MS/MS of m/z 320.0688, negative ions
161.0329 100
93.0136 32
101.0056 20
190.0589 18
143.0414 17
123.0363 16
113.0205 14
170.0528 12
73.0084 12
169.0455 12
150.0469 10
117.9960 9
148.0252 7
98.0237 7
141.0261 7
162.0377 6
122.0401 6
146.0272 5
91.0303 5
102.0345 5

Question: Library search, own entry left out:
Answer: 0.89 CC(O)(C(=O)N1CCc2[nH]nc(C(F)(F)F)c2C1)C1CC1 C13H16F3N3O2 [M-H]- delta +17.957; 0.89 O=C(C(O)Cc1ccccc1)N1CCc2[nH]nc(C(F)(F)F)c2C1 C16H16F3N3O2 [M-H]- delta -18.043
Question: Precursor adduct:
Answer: [M-H]-
Question: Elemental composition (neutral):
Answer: C12H14F3N3O2S
Question: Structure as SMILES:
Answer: c12c(C(F)(F)F)n[nH]c1CCN(C(=O)C1(O)CCSC1)C2
Question: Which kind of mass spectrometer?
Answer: Bruker timsTOF Pro 2
Question: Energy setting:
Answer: 60 eV
Question: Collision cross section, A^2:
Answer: 174.6
